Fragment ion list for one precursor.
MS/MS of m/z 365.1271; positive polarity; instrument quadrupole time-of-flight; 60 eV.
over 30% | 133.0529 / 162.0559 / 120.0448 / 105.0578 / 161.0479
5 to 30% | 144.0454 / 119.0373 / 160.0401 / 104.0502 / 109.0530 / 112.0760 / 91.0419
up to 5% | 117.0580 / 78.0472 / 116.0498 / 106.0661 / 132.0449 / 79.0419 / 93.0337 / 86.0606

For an [M+H]+ ion, the uncharged species has mass 365.1271 - 1.0073 = 364.1198 Da.
We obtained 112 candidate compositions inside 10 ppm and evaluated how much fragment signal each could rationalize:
C19H17ClN6 -1.4 ppm, 100%
C16H20N4O4S -1.9 ppm, 100%
C24H16N2O2 -3.7 ppm, 100%
Candidates C16H20N4O4S and C19H17ClN6 explain the spectrum equally; C16H20N4O4S is correct (-1.9 ppm, RDBE 9).
Top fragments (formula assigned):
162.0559 C9H8NO2+, loss of C7H13N3O2S
160.0401 C9H6NO2+, loss of C7H15N3O2S
144.0454 C9H6NO+, loss of C7H15N3O3S
120.0448 C7H6NO+, loss of C9H15N3O3S
105.0578 C7H7N+, loss of C9H14N3O4S
Assigned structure CCCNC(=O)C1CN(S(=O)(=O)c2cnn(C)c2)c2ccccc2O1; molecular formula C16H20N4O4S.
